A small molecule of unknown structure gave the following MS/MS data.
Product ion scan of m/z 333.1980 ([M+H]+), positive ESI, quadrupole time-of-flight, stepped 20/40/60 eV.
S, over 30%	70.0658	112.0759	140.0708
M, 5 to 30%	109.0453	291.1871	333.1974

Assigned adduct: [M+H]+. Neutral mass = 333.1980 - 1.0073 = 332.1907 Da.
27 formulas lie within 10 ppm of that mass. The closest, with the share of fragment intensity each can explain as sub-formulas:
C16H26F2N2O3 -1.3 ppm, 82%
C19H25FN2O2 +2.2 ppm, 82%
C14H28N4O3S +7.6 ppm, 80%
C16H29FN2O2S -8.0 ppm, 79%
The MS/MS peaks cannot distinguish C19H25FN2O2 from C16H26F2N2O3. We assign C19H25FN2O2 (+2.2 ppm error, RDBE 8).
Observed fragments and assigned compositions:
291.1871 C17H24FN2O+, loss of ketene (C2H2O)
140.0708 C7H10NO2+, loss of C12H16FN
112.0759 C6H10NO+, loss of C13H16FNO
109.0453 C7H6F+, loss of C12H20N2O2; fluorobenzyl
70.0658 C4H8N+, loss of C15H18FNO2; pyrrolinium (proline/pyrrolidine immonium)
Fragment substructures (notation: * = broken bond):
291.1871 *N1CCCC1C(=O)NCC1(c2ccc(F)cc2)CCCC1
140.0708 *C(=O)C1CCCN1C(C)=O
112.0759 *C1CCCN1C(C)=O
70.0658 *C1CCCN1*
Hence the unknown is CC(=O)N1CCCC1C(=O)NCC1(c2ccc(F)cc2)CCCC1, corresponding to C19H25FN2O2.
